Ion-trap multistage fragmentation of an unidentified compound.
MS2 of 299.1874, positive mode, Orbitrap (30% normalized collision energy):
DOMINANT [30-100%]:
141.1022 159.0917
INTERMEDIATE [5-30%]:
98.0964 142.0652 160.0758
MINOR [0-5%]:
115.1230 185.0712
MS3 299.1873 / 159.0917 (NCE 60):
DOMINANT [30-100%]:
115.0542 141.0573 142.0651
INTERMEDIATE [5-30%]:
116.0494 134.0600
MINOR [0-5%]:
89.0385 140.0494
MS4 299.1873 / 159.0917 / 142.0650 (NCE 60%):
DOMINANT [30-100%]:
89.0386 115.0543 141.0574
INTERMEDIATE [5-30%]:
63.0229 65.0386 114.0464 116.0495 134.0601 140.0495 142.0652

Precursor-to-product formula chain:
C17H23N4O+, minus C7H12N2O gives C10H11N2+, minus H3N gives C10H8N+
Identify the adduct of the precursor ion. [M+H]+. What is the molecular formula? C17H22N4O. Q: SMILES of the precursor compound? c1ccc2cccc(CNC(=O)NCC3CCCN3C)c2n1.
